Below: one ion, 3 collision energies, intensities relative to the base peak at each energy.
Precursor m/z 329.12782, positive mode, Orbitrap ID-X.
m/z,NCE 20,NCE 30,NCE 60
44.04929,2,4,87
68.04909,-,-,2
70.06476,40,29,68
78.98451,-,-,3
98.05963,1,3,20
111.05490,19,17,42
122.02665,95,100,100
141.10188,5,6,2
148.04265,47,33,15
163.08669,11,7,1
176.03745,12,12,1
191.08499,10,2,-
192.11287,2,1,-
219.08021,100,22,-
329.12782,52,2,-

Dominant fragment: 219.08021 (C8H15N2O3S+) at low energy, 122.02665 (C3H8NO2S+) at high energy.
Adduct: [M+H]+
Fragments: 219.08021 C8H15N2O3S+, 191.08499 C7H15N2O2S+, 176.03745 C6H10NO3S+, 163.08669 C9H11N2O+, 122.02665 C3H8NO2S+, 111.05490 C5H7N2O+, 98.05963 C5H8NO+, 70.06476 C4H8N+
Formula: C13H20N4O4S
Smiles: Cc1ccc(OC2CCN(C(=O)CN(C)S(C)(=O)=O)C2)nn1
